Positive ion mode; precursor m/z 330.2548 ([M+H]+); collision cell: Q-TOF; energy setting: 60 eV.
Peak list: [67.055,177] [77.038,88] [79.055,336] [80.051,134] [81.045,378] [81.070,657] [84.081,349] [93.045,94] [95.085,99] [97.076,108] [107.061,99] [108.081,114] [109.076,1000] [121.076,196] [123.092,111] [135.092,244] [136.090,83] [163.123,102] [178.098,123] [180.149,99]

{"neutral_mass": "329.2467", "precursor_ion": "C20H32N3O+", "fragments": "109.076 C6H9N2+; 81.070 C6H9+; 81.045 C4H5N2+", "diagnostic_ions": "84.081 = tetrahydropyridinium (piperidine type)", "formula": "C20H31N3O", "rdbe": "7", "groups": "amide; piperidine; pyrazole", "smiles": "CCn1cc(C2CCN(C(=O)C3CCC4(CCC4)CC3)CC2)cn1", "name": "4-(1-ethyl-1H-pyrazol-4-yl)-1-{spiro[3.5]nonane-7-carbonyl}piperidine"}
